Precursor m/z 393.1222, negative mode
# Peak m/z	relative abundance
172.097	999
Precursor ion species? [M-H]-
Neutral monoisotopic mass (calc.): 394.1295
So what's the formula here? C19H23ClN2O5
Which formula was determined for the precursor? C19H22ClN2O5-
Fragment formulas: 172.097 C8H14NO3-
SMILES: O=C(O)CCN(C(=O)C1CCN(c2ccc(Cl)cc2)C1=O)C1CCOCC1
Name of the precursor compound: 3-{1-[1-(4-chlorophenyl)-2-oxopyrrolidin-3-yl]-N-(oxan-4-yl)formamido}propanoic acid
MS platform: Bruker timsTOF Pro 2
Collision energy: 40 eV
Collision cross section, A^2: 207.1
